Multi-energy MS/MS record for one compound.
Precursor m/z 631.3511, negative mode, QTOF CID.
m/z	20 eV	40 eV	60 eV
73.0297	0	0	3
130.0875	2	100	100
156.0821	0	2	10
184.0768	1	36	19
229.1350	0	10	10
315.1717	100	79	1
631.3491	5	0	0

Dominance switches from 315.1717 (C18H23N2O3-) to 130.0875 (C6H12NO2-) across the collision energy range.
- Anyone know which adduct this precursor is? [2M-H]-
- Give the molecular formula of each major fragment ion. 315.1717 C18H23N2O3-; 229.1350 C14H17N2O-; 184.0768 C12H10NO-; 130.0875 C6H12NO2-
- Predicted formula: C18H24N2O3
- What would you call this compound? 3-[N-ethyl-2-(7-ethyl-1H-indol-3-yl)acetamido]-2-methylpropanoic acid
- Deduced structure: CCc1cccc2c(CC(=O)N(CC)CC(C)C(=O)O)c[nH]c12
